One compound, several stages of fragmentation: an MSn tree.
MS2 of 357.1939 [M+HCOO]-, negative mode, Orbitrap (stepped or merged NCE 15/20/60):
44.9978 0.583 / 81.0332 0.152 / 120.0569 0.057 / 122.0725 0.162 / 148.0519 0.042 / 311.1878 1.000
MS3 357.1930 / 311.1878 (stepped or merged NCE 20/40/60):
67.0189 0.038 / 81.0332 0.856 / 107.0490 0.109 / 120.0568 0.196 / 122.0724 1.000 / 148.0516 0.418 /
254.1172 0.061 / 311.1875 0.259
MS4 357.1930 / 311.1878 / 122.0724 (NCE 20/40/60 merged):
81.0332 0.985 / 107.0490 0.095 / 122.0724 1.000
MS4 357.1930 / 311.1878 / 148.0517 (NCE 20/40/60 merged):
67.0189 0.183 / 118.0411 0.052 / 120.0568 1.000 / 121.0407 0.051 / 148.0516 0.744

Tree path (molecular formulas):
C19H25N4O3-, minus CH2O2 gives C18H23N4O-, minus C12H15NO gives C6H8N3-
C19H25N4O3-, minus CH2O2 gives C18H23N4O-, minus C11H17N gives C7H6N3O-
Elemental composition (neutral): C18H24N4O. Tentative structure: C(CC(C)C)(NC(=O)C1CCn2ncnc2C1)c1ccccc1.
